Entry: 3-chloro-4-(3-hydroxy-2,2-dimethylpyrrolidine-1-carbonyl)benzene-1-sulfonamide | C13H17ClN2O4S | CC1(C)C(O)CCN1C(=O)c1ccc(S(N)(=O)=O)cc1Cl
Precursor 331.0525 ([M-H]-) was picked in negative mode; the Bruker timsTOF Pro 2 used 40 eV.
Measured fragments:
big peaks [>30%]: m/z 331.0531 [C13H16ClN2O4S-]
mid-size peaks [5-30%]: m/z 77.9659 [NO2S-] 90.0355 126.0113 [C6H5ClN-] 153.9966 [C6H4NO2S-] 175.0876 188.9656 189.9733 [C6H5ClNO2S-] 198.0794 213.1031 223.0637 231.1138 251.0501 [C11H11N2O3S-] 267.0899 303.0218 [C11H12ClN2O4S-]
small peaks [<5%]: m/z 197.0733 239.0520 259.0328 [C10H12ClN2O2S-] 268.0751 287.0258 [C11H12ClN2O3S-]
Ion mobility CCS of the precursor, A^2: 179.8
